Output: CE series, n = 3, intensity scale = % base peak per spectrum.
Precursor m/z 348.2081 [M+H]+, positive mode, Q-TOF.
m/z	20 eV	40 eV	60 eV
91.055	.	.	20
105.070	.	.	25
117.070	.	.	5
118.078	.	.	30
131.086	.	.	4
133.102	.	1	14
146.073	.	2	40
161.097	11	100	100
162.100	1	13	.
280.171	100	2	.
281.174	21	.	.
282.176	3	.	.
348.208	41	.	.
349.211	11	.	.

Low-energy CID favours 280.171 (C19H22NO+), whereas high-energy CID favours 161.097 (C11H13O+).
FRAGMENTS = 280.171 C19H22NO+, 161.097 C11H13O+, 133.102 C10H13+, 118.078 C9H10+, 105.070 C8H9+, 91.055 C7H7+
FORMULA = C22H25N3O
SMILES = CC(C)(C)c1ccc(C(=O)NCc2ccc(Cn3ccnc3)cc2)cc1
